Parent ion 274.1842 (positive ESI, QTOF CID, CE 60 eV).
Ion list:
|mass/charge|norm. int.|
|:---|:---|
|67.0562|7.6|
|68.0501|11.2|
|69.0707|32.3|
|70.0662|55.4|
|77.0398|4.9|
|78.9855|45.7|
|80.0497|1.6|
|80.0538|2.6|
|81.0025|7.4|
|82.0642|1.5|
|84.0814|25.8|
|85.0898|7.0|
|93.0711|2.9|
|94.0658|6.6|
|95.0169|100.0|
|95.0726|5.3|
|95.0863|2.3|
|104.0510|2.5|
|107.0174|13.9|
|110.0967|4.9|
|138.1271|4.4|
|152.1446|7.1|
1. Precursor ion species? [M+H]+
2. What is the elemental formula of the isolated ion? C14H28NO2S+
3. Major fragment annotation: 95.0169 C2H7O2S+, 84.0814 C5H10N+, 78.9855 CH3O2S+, 70.0662 C4H8N+, 69.0707 C5H9+
4. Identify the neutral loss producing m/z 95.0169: C12H21N
5. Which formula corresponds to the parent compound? C14H27NO2S
6. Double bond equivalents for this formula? 2
7. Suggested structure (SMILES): CCC1CCC(N(CCS(C)(=O)=O)C2CC2)CC1
